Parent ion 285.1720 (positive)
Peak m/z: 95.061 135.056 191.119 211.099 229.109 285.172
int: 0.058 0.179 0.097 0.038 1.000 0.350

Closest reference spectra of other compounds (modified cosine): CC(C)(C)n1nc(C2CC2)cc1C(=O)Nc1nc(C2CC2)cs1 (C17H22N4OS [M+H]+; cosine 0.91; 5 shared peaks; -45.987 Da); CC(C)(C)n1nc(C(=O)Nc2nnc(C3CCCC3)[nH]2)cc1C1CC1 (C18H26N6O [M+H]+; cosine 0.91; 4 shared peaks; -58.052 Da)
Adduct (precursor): [M+H]+
Give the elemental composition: C16H20N4O
Moieties: amide; pyridine; pyrazole
Canonical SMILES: CC(C)(C)n1nc(C(=O)Nc2ccccn2)cc1C1CC1
So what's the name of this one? 1-tert-butyl-5-cyclopropyl-N-(pyridin-2-yl)-1H-pyrazole-3-carboxamide
Which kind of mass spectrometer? Bruker timsTOF Pro 2
CE: 20 eV
